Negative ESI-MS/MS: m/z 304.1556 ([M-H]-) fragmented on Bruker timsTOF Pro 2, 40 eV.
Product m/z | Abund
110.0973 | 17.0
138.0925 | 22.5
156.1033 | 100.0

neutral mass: 305.1627
formula: C17H23NO4
fragments: 156.1033 C8H14NO2-; 138.0925 C8H12NO-; 110.0973 C7H12N-
smiles: COC(C(=O)N1CCCCC1CCC(=O)O)c1ccccc1
name: 3-{1-[(2R)-2-methoxy-2-phenylacetyl]piperidin-2-yl}propanoic acid
